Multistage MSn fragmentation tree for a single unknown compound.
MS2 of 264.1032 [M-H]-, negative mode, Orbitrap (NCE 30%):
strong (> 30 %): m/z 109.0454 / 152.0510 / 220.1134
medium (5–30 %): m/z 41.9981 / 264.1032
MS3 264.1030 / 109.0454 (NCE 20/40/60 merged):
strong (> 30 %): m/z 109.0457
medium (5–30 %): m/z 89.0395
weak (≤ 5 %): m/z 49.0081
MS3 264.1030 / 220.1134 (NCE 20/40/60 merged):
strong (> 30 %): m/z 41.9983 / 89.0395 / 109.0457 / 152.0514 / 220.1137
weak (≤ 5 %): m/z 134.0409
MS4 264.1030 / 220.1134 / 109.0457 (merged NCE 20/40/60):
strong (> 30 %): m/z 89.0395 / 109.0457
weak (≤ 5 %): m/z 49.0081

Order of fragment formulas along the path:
C14H15FNO3-, minus C7H9NO3 gives C7H6F-
C14H15FNO3-, minus CO2 gives C13H15FNO-, minus C6H9NO gives C7H6F-
Composition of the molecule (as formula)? C14H16FNO3
Identify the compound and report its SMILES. Cc1ccc(C(=O)N2CCC(C)(C(=O)O)C2)cc1F
Name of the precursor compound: 1-(3-fluoro-4-methylbenzoyl)-3-methylpyrrolidine-3-carboxylic acid
